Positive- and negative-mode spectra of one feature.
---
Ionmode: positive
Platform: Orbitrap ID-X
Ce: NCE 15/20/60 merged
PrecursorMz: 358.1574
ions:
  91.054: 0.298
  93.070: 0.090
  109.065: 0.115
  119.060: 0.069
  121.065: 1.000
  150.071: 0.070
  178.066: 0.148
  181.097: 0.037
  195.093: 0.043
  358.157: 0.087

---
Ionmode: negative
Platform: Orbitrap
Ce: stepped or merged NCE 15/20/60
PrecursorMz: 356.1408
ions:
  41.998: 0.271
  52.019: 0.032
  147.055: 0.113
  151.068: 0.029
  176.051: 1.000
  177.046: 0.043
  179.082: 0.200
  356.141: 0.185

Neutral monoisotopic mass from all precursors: 357.1501 from 358.1574 as [M+H]+, 357.1481 from 356.1408 as [M-H]-.
formula: C19H20FN3O3
fragments: from the [M-H]- precursor, 179.082 C9H11N2O2-, 177.046 C9H6FN2O-, 147.055 C8H7N2O-, 52.019 C3H2N-, 41.998 CNO-
smiles: COc1ccccc1CNC(=O)NC1CC(=O)N(c2cccc(F)c2)C1
